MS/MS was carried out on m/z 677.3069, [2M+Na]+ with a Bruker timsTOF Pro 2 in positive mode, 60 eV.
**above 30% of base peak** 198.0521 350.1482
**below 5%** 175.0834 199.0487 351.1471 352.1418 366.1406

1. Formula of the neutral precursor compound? C18H21N3O3
2. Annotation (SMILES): O=c1[nH]c2c(cc1C(=O)N(CC)c1ccc(OC)nc1)CCCC2
3. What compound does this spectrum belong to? N-ethyl-N-(6-methoxypyridin-3-yl)-2-oxo-1,2,5,6,7,8-hexahydroquinoline-3-carboxamide
